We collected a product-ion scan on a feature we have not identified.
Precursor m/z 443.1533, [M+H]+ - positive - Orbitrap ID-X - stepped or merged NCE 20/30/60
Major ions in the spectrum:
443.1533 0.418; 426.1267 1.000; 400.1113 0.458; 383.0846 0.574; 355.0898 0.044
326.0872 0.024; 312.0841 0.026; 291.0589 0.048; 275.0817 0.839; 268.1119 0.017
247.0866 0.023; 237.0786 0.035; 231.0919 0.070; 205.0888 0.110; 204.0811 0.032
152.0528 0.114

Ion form [M+H]+; neutral M computed as 443.1533 - 1.0073 = 442.1460.
A 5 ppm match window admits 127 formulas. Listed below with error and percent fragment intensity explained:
C15H20F2N10O2S +0.2 ppm, 100%
C17H18N10O5 -0.3 ppm, 100%
C25H22N4O2S -0.7 ppm, 100%
C20H23ClN8S +1.2 ppm, 99%
Although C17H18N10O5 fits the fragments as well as C25H22N4O2S does, the formula is C25H22N4O2S (-0.7 ppm, RDBE 17).
Fragment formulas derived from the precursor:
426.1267 C25H20N3O2S+, loss of ammonia (H3N)
400.1113 C23H18N3O2S+, loss of C2H5N
383.0846 C23H15N2O2S+, loss of C2H8N2
205.0888 C15H11N+, loss of C10H12N3O2S
152.0528 C8H10NS+, loss of C17H13N3O2
Fragment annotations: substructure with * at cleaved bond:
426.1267 *C(=O)c1c(NC(=O)c2cc(-c3ccccc3)nc3ccccc23)sc2c1CCN(C)C2
205.0888 *c1cc(-c2ccccc2)nc2ccccc12
152.0528 *c1sc2c(c1*)CCN(C)C2
Formula C25H22N4O2S - structure CN1CCc2c(sc(NC(=O)c3cc(-c4ccccc4)nc4ccccc34)c2C(N)=O)C1.
